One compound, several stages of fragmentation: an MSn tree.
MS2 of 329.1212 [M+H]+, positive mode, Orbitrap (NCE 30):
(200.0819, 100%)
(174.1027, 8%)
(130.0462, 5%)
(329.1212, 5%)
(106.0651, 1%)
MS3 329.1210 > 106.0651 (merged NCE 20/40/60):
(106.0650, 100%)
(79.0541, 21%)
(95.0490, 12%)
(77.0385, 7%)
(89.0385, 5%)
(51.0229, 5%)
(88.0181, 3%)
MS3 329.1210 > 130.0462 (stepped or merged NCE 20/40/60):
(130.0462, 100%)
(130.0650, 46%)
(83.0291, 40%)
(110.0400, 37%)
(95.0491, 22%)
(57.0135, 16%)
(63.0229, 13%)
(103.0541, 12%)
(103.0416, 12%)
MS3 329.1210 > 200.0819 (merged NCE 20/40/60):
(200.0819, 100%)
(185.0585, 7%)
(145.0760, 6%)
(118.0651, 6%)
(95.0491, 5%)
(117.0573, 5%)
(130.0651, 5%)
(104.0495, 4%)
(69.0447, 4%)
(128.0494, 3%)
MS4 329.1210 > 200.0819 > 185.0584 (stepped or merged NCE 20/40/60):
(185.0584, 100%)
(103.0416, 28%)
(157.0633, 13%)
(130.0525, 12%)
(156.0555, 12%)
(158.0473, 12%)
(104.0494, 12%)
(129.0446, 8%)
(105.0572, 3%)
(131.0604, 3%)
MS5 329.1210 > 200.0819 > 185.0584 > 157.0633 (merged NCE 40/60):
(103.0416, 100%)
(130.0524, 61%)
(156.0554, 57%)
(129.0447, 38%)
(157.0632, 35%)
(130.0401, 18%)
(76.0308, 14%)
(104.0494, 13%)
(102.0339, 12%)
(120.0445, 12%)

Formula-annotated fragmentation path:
C17H15F2N4O+ -(C11H9N3O)-> C6H6F2N+
C17H15F2N4O+ -(C6H5F2N)-> C11H10N3O+ -(CH3)-> C10H7N3O+ -(CO)-> C9H7N3+
FORMULA	C17H14F2N4O
SMILES	Cn1ncc(NC(=O)Nc2ccc(F)cc2F)c1-c1ccccc1
